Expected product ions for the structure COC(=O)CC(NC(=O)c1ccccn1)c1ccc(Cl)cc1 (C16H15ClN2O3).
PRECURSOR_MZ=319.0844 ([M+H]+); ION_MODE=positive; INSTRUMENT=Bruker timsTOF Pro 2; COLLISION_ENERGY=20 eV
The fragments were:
mz 78.034 intensity 4 "C5H4N+"
mz 106.029 intensity 11 "C6H4NO+"
mz 123.056 intensity 73 "C6H7N2O+"
mz 155.026 intensity 100 "C8H8ClO+"
mz 165.011 intensity 4 "C9H6ClO+"
mz 197.037 intensity 8 "C10H10ClO2+"
mz 245.048 intensity 10 "C13H10ClN2O+"
CCS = 176.0
